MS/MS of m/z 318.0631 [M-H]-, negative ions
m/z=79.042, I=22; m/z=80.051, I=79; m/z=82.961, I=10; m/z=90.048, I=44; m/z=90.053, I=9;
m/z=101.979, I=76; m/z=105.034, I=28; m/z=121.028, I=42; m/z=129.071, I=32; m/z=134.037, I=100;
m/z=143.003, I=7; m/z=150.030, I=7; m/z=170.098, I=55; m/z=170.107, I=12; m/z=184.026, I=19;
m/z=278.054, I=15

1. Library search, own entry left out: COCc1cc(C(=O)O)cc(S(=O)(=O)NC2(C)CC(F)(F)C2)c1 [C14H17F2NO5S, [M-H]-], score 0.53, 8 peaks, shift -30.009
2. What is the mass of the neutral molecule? 319.0690
3. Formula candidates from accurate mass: C13H15F2NO4S (+4.4 ppm), C8H13F4N5O2S (-7.0 ppm), C10H11F2N5O5 (-7.7 ppm), C8H20Cl2N5O2P (-8.7 ppm), C12H13N7S2 (+9.4 ppm); 65 CHNOPSFCl formulas within 10 ppm
4. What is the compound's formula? C13H15F2NO4S
5. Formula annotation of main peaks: 278.054 C13H12NO4S-; 184.026 C5H8F2NO2S-; 134.037 C8H6O2-; 105.034 C7H5O-; 90.048 C7H6-; 80.051 C5H6N-
6. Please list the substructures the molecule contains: carboxylic acid; sulfonamide; benzene ring
7. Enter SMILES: N(C1(C)CC(F)(F)C1)S(=O)(=O)Cc1ccc(C(=O)O)cc1
8. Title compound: 4-{[(3,3-difluoro-1-methylcyclobutyl)sulfamoyl]methyl}benzoic acid
9. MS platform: Bruker timsTOF Pro 2
10. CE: 40 eV
11. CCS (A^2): 232.1
